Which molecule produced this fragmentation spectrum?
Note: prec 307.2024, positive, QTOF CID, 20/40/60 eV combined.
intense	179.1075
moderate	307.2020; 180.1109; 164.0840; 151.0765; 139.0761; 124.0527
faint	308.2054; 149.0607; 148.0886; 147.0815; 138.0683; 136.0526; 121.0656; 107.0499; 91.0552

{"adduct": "[M+H]+", "neutral_mass": "306.1943", "fragments": "179.1075 C11H15O2+; 164.0840 C10H12O2+; 147.0815 C10H11O+; 139.0761 C8H11O2+; 124.0527 C7H8O2+", "formula": "C17H26N2O3", "groups": "amide, methoxy, secondary amine, benzene ring", "name": "1-(1,4-diazepan-1-yl)-2-(3,4-dimethoxyphenyl)-2-methylpropan-1-one", "smiles": "COc1ccc(C(C)(C)C(=O)N2CCCNCC2)cc1OC"}
